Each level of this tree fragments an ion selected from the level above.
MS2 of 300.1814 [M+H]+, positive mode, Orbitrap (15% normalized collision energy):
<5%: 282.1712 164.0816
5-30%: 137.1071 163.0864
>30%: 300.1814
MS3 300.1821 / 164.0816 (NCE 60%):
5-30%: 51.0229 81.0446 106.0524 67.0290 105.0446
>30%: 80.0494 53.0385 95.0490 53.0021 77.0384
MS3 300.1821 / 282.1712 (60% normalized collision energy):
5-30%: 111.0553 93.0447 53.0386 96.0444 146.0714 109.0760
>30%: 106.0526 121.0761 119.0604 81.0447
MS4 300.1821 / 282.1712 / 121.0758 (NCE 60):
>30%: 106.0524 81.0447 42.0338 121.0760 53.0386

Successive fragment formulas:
C16H22N5O+, minus C8H12N2 gives C8H10N3O+
C16H22N5O+, minus H2O gives C16H20N5+, minus C9H11N3 gives C7H9N2+
{"formula": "C16H21N5O", "smiles": "CCCc1nccnc1NC(=O)c1cc(C2CC2)nn1CC"}
